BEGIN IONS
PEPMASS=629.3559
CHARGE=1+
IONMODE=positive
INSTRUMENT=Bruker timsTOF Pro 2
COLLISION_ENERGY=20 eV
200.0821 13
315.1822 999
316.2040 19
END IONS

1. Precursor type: [2M+H]+
2. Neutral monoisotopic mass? 314.1743
3. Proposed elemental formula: C17H22N4O2
4. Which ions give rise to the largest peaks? 315.1822 C17H23N4O2+
5. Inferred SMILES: CCc1c(C(=O)N2CC(C)OC(C)C2)cnn1-c1ccccn1
